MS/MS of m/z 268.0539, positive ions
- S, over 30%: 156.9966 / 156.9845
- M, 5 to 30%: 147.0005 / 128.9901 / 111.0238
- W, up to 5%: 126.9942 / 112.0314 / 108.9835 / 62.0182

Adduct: [M+H-H2O]+
Formula: C13H13ClFNO3
Rdbe: 7
Smiles: O=C(O)C1CCCN(C(=O)c2cc(Cl)ccc2F)C1
Instrument: Orbitrap ID-X
Collision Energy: NCE 60%
